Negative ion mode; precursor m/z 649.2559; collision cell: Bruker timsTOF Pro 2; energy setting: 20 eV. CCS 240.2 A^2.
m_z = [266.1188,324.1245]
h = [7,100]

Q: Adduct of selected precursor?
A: [2M-H]-
Q: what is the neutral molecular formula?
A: C19H19NO4
Q: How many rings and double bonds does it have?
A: 11
Q: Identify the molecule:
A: 2-[4-(5-methyl-1,2,3,4-tetrahydroquinoline-1-carbonyl)phenoxy]acetic acid
Q: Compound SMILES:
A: Cc1cccc2c1CCCN2C(=O)c1ccc(OCC(=O)O)cc1
